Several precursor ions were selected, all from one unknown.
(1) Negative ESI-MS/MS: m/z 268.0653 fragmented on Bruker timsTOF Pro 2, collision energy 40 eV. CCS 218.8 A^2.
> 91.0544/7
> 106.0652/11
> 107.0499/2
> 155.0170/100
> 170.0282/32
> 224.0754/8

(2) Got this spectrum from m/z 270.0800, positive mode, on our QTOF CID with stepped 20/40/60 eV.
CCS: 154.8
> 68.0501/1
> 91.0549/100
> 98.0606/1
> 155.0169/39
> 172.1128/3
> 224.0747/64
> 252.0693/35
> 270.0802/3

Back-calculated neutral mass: 269.0726 from 268.0653 as [M-H]-; 269.0727 from 270.0800 as [M+H]+.
Composition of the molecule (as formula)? C12H15NO4S. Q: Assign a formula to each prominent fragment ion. from the [M+H]+ precursor, 252.0693 C12H14NO3S+; 224.0747 C11H14NO2S+; 155.0169 C7H7O2S+; 91.0549 C7H7+. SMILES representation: Cc1cccc(S(=O)(=O)N2CCC(C(=O)O)C2)c1.
